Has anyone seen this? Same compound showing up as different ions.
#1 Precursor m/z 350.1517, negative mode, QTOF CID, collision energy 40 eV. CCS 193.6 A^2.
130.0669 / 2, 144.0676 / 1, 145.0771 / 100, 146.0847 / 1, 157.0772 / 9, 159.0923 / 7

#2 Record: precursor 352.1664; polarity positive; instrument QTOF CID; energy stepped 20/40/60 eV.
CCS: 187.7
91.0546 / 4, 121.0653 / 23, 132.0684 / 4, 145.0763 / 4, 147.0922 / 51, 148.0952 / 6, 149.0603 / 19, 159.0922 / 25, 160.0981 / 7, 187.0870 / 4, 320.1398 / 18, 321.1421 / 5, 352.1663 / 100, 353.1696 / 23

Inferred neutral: 351.1590 from 350.1517 as [M-H]-; 351.1591 from 352.1664 as [M+H]+
Which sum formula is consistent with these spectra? C20H21N3O3. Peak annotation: from the [M-H]- precursor, 159.0923 C10H11N2-, 157.0772 C10H9N2-, 145.0771 C9H9N2-. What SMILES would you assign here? COC(=O)c1ccc(CNC(=O)Cn2cnc3cc(C)c(C)cc32)cc1.
